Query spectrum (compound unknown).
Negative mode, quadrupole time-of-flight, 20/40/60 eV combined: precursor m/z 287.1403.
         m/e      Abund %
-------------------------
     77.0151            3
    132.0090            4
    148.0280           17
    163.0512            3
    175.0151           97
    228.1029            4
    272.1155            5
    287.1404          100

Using [M-H]-, the arithmetic 287.1403 + 1.0073 gives 288.1476 Da for M.
10 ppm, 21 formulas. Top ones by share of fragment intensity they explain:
C16H20N2O3 +0.6 ppm, 100%
C9H20N8OS -1.7 ppm, 100%
C11H21ClN6O +3.6 ppm, 100%
Tie-break: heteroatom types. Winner C16H20N2O3 (+0.6 ppm, RDBE 8); runner-up C9H20N8OS needs more element kinds.
How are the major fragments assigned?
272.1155 C15H16N2O3-, loss of a methyl radical (CH3)
175.0151 C8H3N2O3-, loss of C8H16
148.0280 C7H4N2O2-, loss of C9H15O
132.0090 C7H2NO2-, loss of C9H17NO
Match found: C16H20N2O3 / Cn1c(=O)oc2cc(NC(=O)C3CCCCCC3)ccc21
